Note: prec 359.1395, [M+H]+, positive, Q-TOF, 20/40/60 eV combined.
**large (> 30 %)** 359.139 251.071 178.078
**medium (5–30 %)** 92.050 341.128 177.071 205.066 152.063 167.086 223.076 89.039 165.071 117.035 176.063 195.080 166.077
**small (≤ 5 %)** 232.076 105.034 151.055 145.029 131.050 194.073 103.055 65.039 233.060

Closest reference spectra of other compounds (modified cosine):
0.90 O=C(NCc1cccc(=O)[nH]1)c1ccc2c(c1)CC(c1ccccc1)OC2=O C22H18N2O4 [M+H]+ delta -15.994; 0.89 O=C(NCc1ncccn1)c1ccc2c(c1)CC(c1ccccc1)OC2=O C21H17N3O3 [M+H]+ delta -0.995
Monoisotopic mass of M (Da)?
358.1317
Based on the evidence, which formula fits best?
C22H18N2O3
Q: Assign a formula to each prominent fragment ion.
341.128 C22H17N2O2+; 251.071 C16H11O3+; 178.078 C14H10+; 177.071 C14H9+; 92.050 C6H6N+
Detected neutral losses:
H2O (water) to 341.128
Candidate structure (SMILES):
O=C(NCc1ccccn1)c1ccc2c(c1)CC(c1ccccc1)OC2=O
